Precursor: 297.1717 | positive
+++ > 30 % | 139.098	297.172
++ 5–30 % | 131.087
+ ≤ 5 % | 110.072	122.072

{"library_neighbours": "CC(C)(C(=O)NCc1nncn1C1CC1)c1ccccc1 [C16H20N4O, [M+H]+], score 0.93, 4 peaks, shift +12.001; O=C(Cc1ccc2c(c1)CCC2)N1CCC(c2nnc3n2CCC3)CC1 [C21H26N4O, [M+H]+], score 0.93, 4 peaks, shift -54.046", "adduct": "[M+H]+", "neutral_mass": "296.1637", "formula": "C17H20N4O", "smiles": "O=C(NCc1nncn1C1CC1)C1CCCc2ccccc21", "instrument": "Bruker timsTOF Pro 2", "collision_energy": "20 eV", "ccs": "170.4"}
